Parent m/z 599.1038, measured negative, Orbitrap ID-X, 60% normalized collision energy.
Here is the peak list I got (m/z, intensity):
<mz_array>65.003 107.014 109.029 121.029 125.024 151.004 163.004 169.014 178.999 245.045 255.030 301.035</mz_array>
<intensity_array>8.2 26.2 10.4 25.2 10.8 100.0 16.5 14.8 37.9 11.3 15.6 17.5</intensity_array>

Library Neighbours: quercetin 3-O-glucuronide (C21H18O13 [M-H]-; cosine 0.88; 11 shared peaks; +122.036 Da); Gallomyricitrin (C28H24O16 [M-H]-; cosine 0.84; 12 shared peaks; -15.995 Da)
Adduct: [M-H]-
Formula: C28H24O15
Precursor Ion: C28H23O15-
Class: Flavonoid glycosides
Np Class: Shikimates and Phenylpropanoids > Flavonoids > Flavonols
Name: 2''-O-Galloylquercitrin
Smiles: CC1OC(Oc2c(-c3ccc(O)c(O)c3)oc3cc(O)cc(O)c3c2=O)C(OC(=O)c2cc(O)c(O)c(O)c2)C(O)C1O
